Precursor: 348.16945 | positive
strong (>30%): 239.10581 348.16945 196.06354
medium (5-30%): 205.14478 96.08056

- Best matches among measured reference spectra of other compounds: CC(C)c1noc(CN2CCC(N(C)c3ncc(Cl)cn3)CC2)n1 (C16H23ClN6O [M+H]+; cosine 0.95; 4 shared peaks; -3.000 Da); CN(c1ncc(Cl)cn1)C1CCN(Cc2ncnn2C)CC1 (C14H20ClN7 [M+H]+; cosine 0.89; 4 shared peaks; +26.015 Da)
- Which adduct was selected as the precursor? [M+H]+
- Monoisotopic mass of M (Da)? 347.1625
- Write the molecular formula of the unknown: C16H22ClN7
- Fragmentation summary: 239.10581 C11H16ClN4+, 205.14478 C11H17N4+, 196.06354 C9H11ClN3+
- Substructure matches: tertiary amine, piperidine, pyrimidine, aryl chloride
- What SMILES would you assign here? C1Cc2nnc(CN3CCC(N(C)c4ncc(Cl)cn4)CC3)n2C1
- MS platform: Orbitrap ID-X
- CE: 20% (normalized)
